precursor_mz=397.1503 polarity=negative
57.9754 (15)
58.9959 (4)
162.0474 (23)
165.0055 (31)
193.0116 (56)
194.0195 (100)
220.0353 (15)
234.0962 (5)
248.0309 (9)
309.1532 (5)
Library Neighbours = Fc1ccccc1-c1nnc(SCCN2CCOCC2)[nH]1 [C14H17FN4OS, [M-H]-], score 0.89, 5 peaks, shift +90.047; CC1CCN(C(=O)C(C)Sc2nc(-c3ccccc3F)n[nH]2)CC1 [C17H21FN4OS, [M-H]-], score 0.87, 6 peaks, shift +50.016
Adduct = [M-H]-
Neutral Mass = 398.1577
Formula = C21H23FN4OS
Fragments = 248.0309 C11H7FN3OS-; 234.0962 C13H16NOS-; 220.0353 C10H7FN3S-; 194.0195 C8H5FN3S-; 162.0474 C8H5FN3-; 58.9959 C2H3S-
Smiles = CC(CCc1ccccc1)NC(=O)C(C)Sc1n[nH]c(-c2ccccc2F)n1
Instrument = Orbitrap ID-X
Collision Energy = 45% (normalized)
